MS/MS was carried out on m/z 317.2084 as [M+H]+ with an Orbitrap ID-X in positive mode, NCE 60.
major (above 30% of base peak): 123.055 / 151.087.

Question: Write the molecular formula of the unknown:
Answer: C16H24N6O
Question: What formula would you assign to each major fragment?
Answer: 151.087 C8H11N2O+; 123.055 C6H7N2O+
Question: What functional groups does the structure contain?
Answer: amide; piperidine; pyrazole
Question: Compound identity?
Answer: 1-(1-ethyl-3,5-dimethyl-1H-pyrazole-4-carbonyl)-3-[(1H-1,2,3-triazol-1-yl)methyl]piperidine
Question: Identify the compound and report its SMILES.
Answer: CCn1nc(C)c(C(=O)N2CCCC(Cn3ccnn3)C2)c1C
